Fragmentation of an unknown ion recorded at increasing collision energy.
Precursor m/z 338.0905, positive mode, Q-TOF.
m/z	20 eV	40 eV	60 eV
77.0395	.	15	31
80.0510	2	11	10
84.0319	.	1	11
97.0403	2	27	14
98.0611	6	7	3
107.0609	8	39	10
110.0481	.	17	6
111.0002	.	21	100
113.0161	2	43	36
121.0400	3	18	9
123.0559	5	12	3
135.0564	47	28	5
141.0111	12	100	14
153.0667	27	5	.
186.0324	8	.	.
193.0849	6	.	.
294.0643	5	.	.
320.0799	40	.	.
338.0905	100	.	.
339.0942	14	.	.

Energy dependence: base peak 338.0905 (C15H17ClN3O4+) at low CE -> 111.0002 (C6H4Cl+) at high CE.
1. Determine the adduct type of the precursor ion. [M+H]+
2. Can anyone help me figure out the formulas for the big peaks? 320.0799 C15H15ClN3O3+; 153.0667 C7H9N2O2+; 141.0111 C7H6ClO+; 123.0559 C6H7N2O+; 121.0400 C6H5N2O+; 113.0161 C6H6Cl+; 111.0002 C6H4Cl+; 107.0609 C6H7N2+
3. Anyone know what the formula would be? C15H16ClN3O4
4. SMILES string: O=C(COc1ccccc1Cl)NC1COCC1Oc1cn[nH]c1
